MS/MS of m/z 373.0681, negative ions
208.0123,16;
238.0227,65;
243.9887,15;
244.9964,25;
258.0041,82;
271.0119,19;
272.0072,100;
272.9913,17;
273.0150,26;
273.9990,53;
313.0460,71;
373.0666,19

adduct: [M-H]-
formula: C15H14ClF3N4O2
fragments: 313.0460 C13H9ClF3N4-; 273.0150 C10H5ClF3N4-; 258.0041 C10H4ClF3N3-; 243.9887 C9H2ClF3N3-; 208.0123 C9HF3N3-
smiles: C(F)(F)(F)c1nc2c(Cl)c(C)[nH]c2c(N2CCOC(CO)C2)c1C#N
instrument: Orbitrap ID-X, MSn scans merged into one pseudo-MS2
collision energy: merged NCE 20/40/45/60
